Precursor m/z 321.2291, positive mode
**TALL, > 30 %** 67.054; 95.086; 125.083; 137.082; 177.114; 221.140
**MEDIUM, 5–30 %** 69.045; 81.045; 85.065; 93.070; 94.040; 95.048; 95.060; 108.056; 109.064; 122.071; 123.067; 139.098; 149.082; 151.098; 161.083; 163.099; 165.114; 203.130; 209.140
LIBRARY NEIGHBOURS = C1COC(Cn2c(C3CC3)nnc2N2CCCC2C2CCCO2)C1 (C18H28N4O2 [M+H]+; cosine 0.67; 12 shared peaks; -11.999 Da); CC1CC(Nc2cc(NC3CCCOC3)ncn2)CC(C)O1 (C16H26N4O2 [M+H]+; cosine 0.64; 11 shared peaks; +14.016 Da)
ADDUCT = [M+H]+
CANDIDATE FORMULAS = C17H28N4O2 (+1.9 ppm), C15H33N2O3P (-3.3 ppm), C10H25FN10O (+6.7 ppm); 12 CHNOPSFCl formulas within 10 ppm
FORMULA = C17H28N4O2
PRECURSOR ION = C17H29N4O2+
FRAGMENTS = 221.140 C11H17N4O+, 137.082 C6H9N4+, 125.083 C5H9N4+
RDBE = 6
SMILES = CN(CC1CCCCC1O)c1nccc(NC2CCCOC2)n1
INSTRUMENT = Bruker timsTOF Pro 2
COLLISION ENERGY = 60 eV
CCS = 183.5
